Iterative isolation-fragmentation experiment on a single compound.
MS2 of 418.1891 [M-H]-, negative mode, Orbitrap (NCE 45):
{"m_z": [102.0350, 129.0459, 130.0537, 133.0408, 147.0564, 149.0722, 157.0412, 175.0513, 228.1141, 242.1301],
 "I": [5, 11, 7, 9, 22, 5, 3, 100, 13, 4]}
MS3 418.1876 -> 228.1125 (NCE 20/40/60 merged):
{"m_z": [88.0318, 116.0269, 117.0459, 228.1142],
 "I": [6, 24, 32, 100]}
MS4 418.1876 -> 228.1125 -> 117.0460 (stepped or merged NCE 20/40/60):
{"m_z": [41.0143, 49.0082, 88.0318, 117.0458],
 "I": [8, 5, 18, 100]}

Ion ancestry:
C23H24N5O3- -(C10H10N2O2)-> C13H14N3O- -(C6H9NO)-> C7H5N2-
Molecular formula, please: C23H25N5O3
Structure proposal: CC(=O)Nc1ccc(NC(=O)Cn2nc(C(=O)N3CCCCC3)c3ccccc32)cc1
What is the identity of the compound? N-(4-ACETAMIDOPHENYL)-2-[3-(PIPERIDINE-1-CARBONYL)-1H-INDAZOL-1-YL]ACETAMIDE
